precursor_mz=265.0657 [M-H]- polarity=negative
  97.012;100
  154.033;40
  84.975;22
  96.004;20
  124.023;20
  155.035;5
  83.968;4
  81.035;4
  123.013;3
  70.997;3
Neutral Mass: 266.0725
Candidate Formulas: C12H14N2O3S (+1.7 ppm), C17H11FO2 (-5.0 ppm), C7H14F4N2O2S (+6.6 ppm), C11H17Cl2FN2 (-8.7 ppm); 31 CHNOPSFCl formulas within 10 ppm
Formula: C12H14N2O3S
Precursor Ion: C12H13N2O3S-
Groups: carboxylic acid; amide; thiazole
Smiles: C(=O)(c1csc(C2CC2)n1)N(CC(=O)O)C1CC1
Name: 2-[N-cyclopropyl-1-(2-cyclopropyl-1,3-thiazol-4-yl)formamido]acetic acid
Instrument: Bruker timsTOF Pro 2
Collision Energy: 40 eV
Ccs: 167.0
